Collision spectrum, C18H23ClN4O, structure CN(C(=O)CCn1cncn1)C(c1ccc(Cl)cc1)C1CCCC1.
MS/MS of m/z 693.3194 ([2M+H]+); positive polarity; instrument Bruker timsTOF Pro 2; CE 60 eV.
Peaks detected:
79.054/9
86.060/29
125.015/31
193.078/100
